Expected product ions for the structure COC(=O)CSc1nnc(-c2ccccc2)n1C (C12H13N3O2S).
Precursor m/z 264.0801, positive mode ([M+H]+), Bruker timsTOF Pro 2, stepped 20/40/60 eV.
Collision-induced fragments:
> 77.0386 233
> 103.0545 91
> 104.0498 364
> 105.0338 169
> 116.0498 69
> 118.0655 384
> 131.0609 195
> 132.0681 141
> 159.0559 96
> 190.0442 506
> 232.0545 289
> 264.0808 999
CCS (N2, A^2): 155.7
